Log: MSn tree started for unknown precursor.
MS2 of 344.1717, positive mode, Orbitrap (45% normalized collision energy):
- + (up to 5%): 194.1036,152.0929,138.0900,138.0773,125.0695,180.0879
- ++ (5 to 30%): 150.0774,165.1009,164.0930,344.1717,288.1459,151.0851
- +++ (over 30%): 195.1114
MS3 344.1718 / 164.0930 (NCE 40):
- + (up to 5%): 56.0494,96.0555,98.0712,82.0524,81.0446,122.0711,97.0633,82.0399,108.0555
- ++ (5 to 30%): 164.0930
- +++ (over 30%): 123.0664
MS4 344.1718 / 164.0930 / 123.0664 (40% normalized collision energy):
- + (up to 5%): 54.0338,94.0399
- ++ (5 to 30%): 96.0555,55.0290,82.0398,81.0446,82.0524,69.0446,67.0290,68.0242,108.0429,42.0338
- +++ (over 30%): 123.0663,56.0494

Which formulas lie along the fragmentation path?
C17H22N5O3+, minus C10H12O3 gives C7H10N5+, minus C2H3N gives C5H7N4+
ADDUCT: [M+H]+
FORMULA: C17H21N5O3
SMILES: CCC(=O)c1ccc(OCc2nc(N)nc(N3CCOCC3)n2)cc1
